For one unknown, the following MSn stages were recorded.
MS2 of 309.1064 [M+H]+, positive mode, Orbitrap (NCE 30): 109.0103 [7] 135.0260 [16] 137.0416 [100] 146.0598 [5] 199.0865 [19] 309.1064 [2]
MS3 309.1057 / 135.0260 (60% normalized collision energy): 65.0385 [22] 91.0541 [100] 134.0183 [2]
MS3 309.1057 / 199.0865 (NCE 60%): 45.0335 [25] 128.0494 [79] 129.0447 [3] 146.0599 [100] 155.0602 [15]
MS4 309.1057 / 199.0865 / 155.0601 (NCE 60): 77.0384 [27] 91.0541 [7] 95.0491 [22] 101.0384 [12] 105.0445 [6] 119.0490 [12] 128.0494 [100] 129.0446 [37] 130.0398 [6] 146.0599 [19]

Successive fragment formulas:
C18H17N2OS+, minus C10H10N2O gives C8H7S+
C18H17N2OS+, minus C6H6S gives C12H11N2O+, minus C2H4O gives C10H7N2+
Formula	C18H16N2OS
Smiles	C(=O)(NCCSc1ccccc1)c1ccc2ccccc2n1
